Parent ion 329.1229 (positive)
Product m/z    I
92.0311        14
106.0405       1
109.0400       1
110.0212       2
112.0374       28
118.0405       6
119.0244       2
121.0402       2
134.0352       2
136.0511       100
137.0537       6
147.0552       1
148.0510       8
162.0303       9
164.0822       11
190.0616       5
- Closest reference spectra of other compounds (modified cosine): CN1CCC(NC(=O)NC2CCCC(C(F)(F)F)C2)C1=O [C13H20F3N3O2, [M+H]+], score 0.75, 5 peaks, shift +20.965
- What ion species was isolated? [M+H]+
- Formulas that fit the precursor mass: C14H15F3N4O2 (+2.8 ppm), C16H16N4O4 (-4.7 ppm), C12H23F2N2O2PS (-9.0 ppm); 59 CHNOPSFCl formulas within 10 ppm
- Proposed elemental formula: C14H15F3N4O2
- Ion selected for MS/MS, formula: C14H16F3N4O2+
- Note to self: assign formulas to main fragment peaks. 164.0822 C8H10N3O+, 162.0303 C7H4N3O2+, 136.0511 C6H6N3O+, 112.0374 C3H5F3N+, 92.0311 C3H4F2N+
- Proposed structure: CCOc1ncccc1-c1noc(C2CN(CC(F)(F)F)C2)n1
- Instrument: Bruker timsTOF Pro 2
- Which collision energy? 40 eV
- Collision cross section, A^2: 175.1
